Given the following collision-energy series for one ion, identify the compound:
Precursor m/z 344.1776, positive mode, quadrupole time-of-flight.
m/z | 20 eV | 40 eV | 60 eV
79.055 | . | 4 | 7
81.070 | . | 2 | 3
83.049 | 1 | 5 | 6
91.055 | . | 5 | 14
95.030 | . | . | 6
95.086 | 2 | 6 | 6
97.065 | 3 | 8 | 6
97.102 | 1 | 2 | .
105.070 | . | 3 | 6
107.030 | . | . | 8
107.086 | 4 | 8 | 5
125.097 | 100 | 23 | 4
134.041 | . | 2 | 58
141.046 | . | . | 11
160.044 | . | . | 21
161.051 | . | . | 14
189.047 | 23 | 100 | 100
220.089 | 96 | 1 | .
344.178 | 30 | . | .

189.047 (C10H6FN2O+) becomes the base peak at high energy, while 125.097 (C8H13O+) holds that role at low energy.
Question: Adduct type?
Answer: [M+H]+
Question: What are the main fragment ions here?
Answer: 220.089 C11H11FN3O+, 189.047 C10H6FN2O+, 161.051 C9H6FN2+, 160.044 C9H5FN2+, 125.097 C8H13O+, 91.055 C7H7+
Question: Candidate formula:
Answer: C19H22FN3O2
Question: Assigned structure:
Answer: CN(C(=O)c1ccn(-c2ccc(F)cc2)n1)C1C2CCOC2C1(C)C
